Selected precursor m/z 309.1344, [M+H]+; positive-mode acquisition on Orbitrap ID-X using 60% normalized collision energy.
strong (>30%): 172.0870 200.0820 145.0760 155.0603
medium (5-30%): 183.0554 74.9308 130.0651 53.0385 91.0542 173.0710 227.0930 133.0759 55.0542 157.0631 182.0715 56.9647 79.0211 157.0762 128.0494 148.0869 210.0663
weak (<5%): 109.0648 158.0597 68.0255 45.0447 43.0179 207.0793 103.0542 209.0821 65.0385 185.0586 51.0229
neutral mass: 308.1273
precursor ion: C17H17N4O2+
fragments: 227.0930 C12H11N4O+, 210.0663 C12H8N3O+, 91.0542 C7H7+, 55.0542 C4H7+, 53.0385 C4H5+
formula: C17H16N4O2
rdbe: 12
groups: methoxy, benzene ring, pyrazole, pyrimidine, alkyne
smiles: COCC#CCn1cnc2c(cnn2-c2ccc(C)cc2)c1=O
